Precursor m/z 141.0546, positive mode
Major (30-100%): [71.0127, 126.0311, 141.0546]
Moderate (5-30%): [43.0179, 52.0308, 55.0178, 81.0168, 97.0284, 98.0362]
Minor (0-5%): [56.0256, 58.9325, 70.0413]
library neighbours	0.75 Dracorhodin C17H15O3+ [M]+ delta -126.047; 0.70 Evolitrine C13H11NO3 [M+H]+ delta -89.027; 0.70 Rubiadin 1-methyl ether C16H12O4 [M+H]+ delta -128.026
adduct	[M+H]+
candidate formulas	C7H8O3 (-0.1 ppm), C5H10F2S (+1.4 ppm)
formula	C7H8O3
fragments	126.0311 C6H6O3+; 98.0362 C5H6O2+; 97.0284 C5H5O2+; 52.0308 C4H4+
name	Ethyl maltol
smiles	c1(CC)occc(=O)c1O
instrument	Orbitrap ID-X, MSn scans merged into one pseudo-MS2
collision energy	stepped or merged NCE 20/40/45/60
